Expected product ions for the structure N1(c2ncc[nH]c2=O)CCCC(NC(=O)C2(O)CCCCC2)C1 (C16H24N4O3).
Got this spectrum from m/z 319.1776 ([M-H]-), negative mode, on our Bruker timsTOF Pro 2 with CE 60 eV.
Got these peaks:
109.0284 → 999
193.1096 → 455
97.0660 → 415
81.0336 → 298
122.0363 → 291
83.0251 → 259
148.0513 → 247
95.0501 → 217
178.0988 → 183
176.0815 → 166
110.0391 → 82
82.0175 → 43
65.9984 → 23
